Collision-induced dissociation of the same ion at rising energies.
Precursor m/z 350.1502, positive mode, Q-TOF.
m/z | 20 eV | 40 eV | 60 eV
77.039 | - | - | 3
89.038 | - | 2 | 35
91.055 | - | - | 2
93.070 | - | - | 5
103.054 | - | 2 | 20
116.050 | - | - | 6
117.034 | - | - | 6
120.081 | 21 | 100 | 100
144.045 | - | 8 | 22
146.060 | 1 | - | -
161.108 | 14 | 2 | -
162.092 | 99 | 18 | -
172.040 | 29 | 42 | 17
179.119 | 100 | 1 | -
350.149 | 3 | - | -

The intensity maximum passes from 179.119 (C10H15N2O+) at low energy to 120.081 (C8H10N+) at high energy.
{"adduct": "[M+H]+", "fragments": "179.119 C10H15N2O+, 172.040 C10H6NO2+, 162.092 C10H12NO+, 161.108 C10H13N2+, 144.045 C9H6NO+, 120.081 C8H10N+, 103.054 C8H7+, 89.038 C7H5+", "formula": "C20H19N3O3", "smiles": "CC(=O)NCC(NC(=O)c1c[nH]c(=O)c2ccccc12)c1ccccc1"}
